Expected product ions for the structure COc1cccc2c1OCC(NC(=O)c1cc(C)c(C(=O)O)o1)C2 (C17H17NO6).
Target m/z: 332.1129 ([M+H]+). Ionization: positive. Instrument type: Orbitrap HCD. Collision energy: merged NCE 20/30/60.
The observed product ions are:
79.054 / 9; 95.049 / 6; 103.054 / 100; 105.070 / 14; 109.028 / 6; 131.049 / 45; 135.080 / 12; 137.059 / 15; 153.018 / 27; 163.075 / 88; 170.045 / 12; 332.113 / 45
